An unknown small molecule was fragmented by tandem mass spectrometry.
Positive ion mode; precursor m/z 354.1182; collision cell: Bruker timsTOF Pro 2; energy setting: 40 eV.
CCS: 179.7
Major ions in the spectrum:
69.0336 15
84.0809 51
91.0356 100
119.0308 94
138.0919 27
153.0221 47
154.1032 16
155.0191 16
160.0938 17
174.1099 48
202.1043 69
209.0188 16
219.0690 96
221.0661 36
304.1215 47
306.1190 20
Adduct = [M+H]+
Precursor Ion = C17H19ClF2N3O+
Fragments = 202.1043 C10H14F2NO+, 174.1099 C9H14F2N+, 119.0308 C5H5F2O+, 91.0356 C4H5F2+, 84.0809 C5H10N+
Formula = C17H18ClF2N3O
Smiles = CC1(C(=O)N2CCCCC2c2nc3cc(Cl)ccc3[nH]2)CC1(F)F
